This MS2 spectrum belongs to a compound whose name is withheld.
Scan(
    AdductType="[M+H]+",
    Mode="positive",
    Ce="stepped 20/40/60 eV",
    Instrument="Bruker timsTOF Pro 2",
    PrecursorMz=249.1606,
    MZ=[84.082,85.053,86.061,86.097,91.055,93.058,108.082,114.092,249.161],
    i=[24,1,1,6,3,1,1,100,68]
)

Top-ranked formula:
C14H20N2O2
Structure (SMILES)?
CCN1CCOC(C(=O)Nc2cccc(C)c2)C1
